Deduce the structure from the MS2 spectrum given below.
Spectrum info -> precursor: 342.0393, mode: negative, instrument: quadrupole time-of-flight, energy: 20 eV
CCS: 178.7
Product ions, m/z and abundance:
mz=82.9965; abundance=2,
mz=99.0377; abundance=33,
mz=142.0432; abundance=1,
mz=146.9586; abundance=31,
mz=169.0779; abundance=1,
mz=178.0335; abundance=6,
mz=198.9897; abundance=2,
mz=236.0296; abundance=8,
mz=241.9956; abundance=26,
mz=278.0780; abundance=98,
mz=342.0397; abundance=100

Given [M-H]-, one obtains M = 342.0393 + 1.0073 = 343.0466 Da.
Mass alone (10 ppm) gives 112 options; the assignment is C13H14FN3O3S2, error +1.5 ppm, RDBE 8.
Here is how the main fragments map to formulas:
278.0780 C13H13FN3OS-, loss of sulfur dioxide (O2S)
241.9956 C9H8NO3S2-, loss of C4H5FN2
236.0296 C10H7FN3OS-, loss of C3H6O2S
178.0335 C9H8NOS-, loss of C4H5FN2O2S
99.0377 C4H4FN2-, loss of C9H9NO3S2
Bond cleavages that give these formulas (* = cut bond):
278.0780 *c1sccc1C(CC(*)C)NC(=O)c1n[nH]c(C)c1F
241.9956 *C(=O)NC1CC(C)S(=O)(=O)c2sccc21
236.0296 *c1sccc1C(*)NC(=O)c1n[nH]c(C)c1F
99.0377 *c1n[nH]c(C)c1F
It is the C13H14FN3O3S2 compound drawn as Cc1[nH]nc(C(=O)NC2CC(C)S(=O)(=O)c3sccc32)c1F.
Caveat: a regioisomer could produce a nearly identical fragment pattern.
